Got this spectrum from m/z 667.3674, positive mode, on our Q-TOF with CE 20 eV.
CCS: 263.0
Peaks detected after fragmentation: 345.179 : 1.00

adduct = [2M+Na]+
neutral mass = 322.1893
formula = C17H26N2O4
